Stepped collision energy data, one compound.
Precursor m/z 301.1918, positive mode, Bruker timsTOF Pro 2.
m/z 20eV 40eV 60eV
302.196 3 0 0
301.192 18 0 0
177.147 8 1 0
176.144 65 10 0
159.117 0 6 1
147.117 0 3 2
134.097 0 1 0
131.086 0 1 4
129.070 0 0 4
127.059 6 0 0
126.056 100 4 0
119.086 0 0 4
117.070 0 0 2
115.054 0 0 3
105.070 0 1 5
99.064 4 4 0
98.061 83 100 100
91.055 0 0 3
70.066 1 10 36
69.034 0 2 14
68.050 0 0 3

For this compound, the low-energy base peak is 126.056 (C6H8NO2+) and the high-energy base peak is 98.061 (C5H8NO+).
- Ionized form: [M+H]+
- What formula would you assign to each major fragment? 176.144 C12H18N+, 126.056 C6H8NO2+, 98.061 C5H8NO+, 70.066 C4H8N+, 69.034 C4H5O+
- Elemental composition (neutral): C18H24N2O2
- Tentative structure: CC(C)c1cccc2c1CCN(C(=O)CN1CCCC1=O)C2
